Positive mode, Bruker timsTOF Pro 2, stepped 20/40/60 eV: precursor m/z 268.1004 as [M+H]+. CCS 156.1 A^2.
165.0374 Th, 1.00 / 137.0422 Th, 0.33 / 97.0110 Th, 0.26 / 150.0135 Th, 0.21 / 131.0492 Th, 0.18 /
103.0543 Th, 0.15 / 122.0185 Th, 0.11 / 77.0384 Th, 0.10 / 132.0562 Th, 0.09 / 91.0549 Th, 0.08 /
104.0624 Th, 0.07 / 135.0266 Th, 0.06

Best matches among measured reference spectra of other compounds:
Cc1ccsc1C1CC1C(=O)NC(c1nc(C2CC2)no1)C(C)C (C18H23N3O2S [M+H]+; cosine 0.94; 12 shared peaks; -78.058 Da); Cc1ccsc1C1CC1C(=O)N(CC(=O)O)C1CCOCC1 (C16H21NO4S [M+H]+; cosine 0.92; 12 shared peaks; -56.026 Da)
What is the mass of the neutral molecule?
267.0929
Which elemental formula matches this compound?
C13H17NO3S
Tentative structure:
CCN(CC(=O)O)C(=O)C1CC1c1sccc1C
